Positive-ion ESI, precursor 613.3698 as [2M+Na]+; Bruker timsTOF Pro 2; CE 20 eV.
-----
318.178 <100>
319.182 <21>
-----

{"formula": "C15H25N3O3", "fragments": "318.178 C15H25N3NaO3+"}
